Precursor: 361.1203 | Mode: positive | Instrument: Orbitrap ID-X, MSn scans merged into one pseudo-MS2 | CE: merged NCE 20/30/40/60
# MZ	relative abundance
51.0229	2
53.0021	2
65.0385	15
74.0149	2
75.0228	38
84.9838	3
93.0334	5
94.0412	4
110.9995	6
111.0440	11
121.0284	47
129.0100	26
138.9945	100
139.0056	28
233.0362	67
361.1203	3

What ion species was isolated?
[M+H]+
What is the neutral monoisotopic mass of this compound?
360.1128
What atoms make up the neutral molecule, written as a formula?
C20H21ClO4
Which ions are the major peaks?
233.0362 C13H10ClO2+, 138.9945 C7H4ClO+, 121.0284 C7H5O2+, 111.0440 C6H7O2+, 110.9995 C6H4Cl+, 93.0334 C6H5O+, 75.0228 C6H3+, 65.0385 C5H5+
Resolved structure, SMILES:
CC(C)OC(=O)C(C)(C)Oc1ccc(C(=O)c2ccc(Cl)cc2)cc1
Record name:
fenofibrate
